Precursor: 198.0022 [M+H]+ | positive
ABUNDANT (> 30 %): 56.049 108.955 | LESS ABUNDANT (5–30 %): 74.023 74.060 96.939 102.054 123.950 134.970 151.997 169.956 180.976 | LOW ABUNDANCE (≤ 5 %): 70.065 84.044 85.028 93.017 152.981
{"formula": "C5H11NO2Se", "fragments": "180.976 C5H9O2Se+, 108.955 C2H5Se+, 56.049 C3H6N+", "neutral_losses": "H3N (ammonia) to 180.976", "np_class": "Amino acids and Peptides > Small peptides", "smiles": "C[Se]CCC(N)C(=O)O", "name": "L-selenomethionine", "instrument": "Orbitrap ID-X", "collision_energy": "NCE 30"}
